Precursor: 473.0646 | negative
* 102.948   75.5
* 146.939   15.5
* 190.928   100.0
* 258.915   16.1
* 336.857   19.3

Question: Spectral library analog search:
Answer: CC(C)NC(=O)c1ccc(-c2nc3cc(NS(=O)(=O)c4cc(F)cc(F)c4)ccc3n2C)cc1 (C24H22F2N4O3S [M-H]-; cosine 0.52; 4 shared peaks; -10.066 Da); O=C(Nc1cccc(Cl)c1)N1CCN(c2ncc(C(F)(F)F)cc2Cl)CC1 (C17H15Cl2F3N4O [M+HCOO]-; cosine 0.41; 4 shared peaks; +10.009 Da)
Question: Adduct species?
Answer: [M+Cl]-
Question: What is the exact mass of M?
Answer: 438.0947
Question: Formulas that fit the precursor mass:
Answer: C19H29Cl2O3PS (0.0 ppm), C12H22F3N4O6PS (+0.5 ppm), C24H17ClF2N2O2 (+1.2 ppm), C19H18Cl2F2N6 (+3.2 ppm); 160 CHNOPSFCl formulas within 5 ppm
Question: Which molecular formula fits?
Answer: C24H17ClF2N2O2
Question: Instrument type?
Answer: Orbitrap ID-X
Question: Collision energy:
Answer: merged NCE 15/20/60
